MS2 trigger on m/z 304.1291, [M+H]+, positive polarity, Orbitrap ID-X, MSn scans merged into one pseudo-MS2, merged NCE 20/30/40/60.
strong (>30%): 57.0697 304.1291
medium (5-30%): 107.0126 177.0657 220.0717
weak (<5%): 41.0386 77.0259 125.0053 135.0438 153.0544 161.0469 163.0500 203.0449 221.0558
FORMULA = C15H17N3O4
GROUPS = amide; benzene ring
SMILES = CC(C)(C)C(=O)Nc1nnc(-c2ccc3c(c2)OCCO3)o1
